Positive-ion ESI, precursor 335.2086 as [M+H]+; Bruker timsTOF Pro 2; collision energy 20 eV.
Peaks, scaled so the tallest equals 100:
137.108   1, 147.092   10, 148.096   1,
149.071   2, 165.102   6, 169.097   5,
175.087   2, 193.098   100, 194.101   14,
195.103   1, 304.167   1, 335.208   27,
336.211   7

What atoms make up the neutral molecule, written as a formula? C17H26N4O3
Functional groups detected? amide, piperidine, pyrazole
Inferred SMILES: CNC(=O)C1CCCN(C(=O)c2cn(C)nc2C2CCOCC2)C1
Structure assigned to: N-methyl-1-[1-methyl-3-(oxan-4-yl)-1H-pyrazole-4-carbonyl]piperidine-3-carboxamide
